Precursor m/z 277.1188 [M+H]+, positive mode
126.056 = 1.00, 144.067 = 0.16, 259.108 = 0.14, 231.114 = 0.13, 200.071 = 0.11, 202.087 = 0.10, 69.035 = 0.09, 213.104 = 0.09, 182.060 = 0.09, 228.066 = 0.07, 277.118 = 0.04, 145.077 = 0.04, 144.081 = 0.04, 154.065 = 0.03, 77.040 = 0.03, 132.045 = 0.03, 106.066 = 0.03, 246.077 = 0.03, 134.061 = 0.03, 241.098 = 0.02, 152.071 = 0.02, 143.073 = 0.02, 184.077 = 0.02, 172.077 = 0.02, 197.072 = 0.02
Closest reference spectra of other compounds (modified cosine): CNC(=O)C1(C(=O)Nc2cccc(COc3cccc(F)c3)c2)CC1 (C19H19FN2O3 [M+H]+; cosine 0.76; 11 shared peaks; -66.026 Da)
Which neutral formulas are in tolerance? C14H22ClFS (+0.2 ppm), C14H16N2O4 (+1.9 ppm), C12H21O5P (-4.1 ppm), C12H21FN2S2 (-5.4 ppm), C14H17ClN4 (-9.6 ppm); 24 CHNOPSFCl formulas within 10 ppm
Candidate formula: C14H16N2O4
Determine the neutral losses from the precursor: H2O (water) to 259.108; CH2O2 (formic acid (or H2O + CO)) to 231.114
Substructure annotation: carboxylic acid, amide, benzene ring
2D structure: CNC(=O)C1(C(=O)Nc2cccc(CC(=O)O)c2)CC1
Instrument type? Bruker timsTOF Pro 2
CE: 20/40/60 eV combined
CCS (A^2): 162.2
